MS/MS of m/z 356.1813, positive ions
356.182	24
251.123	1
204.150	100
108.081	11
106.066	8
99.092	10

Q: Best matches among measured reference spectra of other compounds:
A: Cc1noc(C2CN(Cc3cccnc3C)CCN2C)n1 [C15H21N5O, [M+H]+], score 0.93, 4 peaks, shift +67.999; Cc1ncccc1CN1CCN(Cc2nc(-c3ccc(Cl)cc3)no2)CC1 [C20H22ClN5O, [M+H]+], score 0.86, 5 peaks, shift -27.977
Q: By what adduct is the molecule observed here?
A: [M+H]+
Q: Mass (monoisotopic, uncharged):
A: 355.1732
Q: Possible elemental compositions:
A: C10H26FN9S2 (+1.0 ppm), C15H20F3N7 (+2.2 ppm), C14H30NO7P (-5.5 ppm), C16H34ClNOS2 (-8.5 ppm); 46 CHNOPSFCl formulas within 10 ppm
Q: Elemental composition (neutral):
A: C15H20F3N7
Q: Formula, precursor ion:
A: C15H21F3N7+
Q: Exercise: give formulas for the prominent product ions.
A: 204.150 C12H18N3+, 108.081 C7H10N+, 106.066 C7H8N+, 99.092 C5H11N2+
Q: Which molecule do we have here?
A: 1-[1-(pyridin-3-yl)ethyl]-4-{[1-(2,2,2-trifluoroethyl)-1H-1,2,3,4-tetrazol-5-yl]methyl}piperazine
Q: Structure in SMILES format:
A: CC(c1cccnc1)N1CCN(Cc2nnnn2CC(F)(F)F)CC1
Q: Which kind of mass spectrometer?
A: Bruker timsTOF Pro 2
Q: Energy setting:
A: 20 eV
Q: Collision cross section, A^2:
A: 175.6
